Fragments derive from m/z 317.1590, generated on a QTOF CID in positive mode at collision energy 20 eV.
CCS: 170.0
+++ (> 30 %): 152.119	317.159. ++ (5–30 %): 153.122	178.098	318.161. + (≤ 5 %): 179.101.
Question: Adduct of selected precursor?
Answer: [M+H]+
Question: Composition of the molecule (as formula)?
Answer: C14H19F3N4O
Question: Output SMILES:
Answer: Cc1ccc(NC(=O)NC2(C(F)(F)F)CCC2)c(N(C)C)n1
